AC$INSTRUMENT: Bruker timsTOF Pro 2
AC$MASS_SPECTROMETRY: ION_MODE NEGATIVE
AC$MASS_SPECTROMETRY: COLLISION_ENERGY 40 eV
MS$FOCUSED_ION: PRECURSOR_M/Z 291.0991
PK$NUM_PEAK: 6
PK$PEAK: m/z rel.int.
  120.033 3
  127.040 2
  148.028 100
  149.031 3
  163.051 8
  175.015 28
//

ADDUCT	[M-H]-
FORMULA	C14H16N2O5
FRAGMENTS	175.015 C8H3N2O3-, 163.051 C8H7N2O2-, 148.028 C7H4N2O2-, 120.033 C6H4N2O-
GROUPS	carboxylic acid, amide, benzene ring
SMILES	C(C(=O)Nc1ccc2c(c1)oc(=O)n2C)C(C)(C)C(=O)O
